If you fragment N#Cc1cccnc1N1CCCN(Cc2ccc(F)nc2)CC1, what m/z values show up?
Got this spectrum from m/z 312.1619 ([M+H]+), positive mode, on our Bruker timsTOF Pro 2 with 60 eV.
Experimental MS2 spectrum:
Ion m/z: 110.0403 83.0293 132.0563 105.0450 103.0292 146.0716 78.0338 90.0335 119.0605 144.0554 120.0576 82.0649 84.0245 131.0611
abundance: 999 403 300 200 139 127 118 76 45 40 35 31 25 22
annotation: [C6H5FN+] - [C7H6N3+] [C6H5N2+] [C6H3N2+] [C8H8N3+] [C5H4N+] [C6H4N+] [C7H7N2+] [C8H6N3+] [C6H6N3+] [C5H8N+] - [C8H7N2+]
Collision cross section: 169.6
